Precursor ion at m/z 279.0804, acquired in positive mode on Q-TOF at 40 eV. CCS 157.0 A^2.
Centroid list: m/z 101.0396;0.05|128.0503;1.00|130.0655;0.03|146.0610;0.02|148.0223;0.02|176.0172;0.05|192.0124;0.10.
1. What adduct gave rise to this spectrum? [M+H]+
2. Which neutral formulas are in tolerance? C13H14N2O3S (+2.2 ppm), C7H15N6O2PS (+5.9 ppm), C8H14F4N2O2S (+6.9 ppm); 42 CHNOPSFCl formulas within 10 ppm
3. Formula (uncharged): C13H14N2O3S
4. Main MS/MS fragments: 192.0124 C9H6NO2S+, 176.0172 C9H6NOS+, 128.0503 C9H6N+
5. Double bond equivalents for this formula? 8
6. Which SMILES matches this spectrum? c1ccc2cccc(S(=O)(=O)N3CCC(O)C3)c2n1
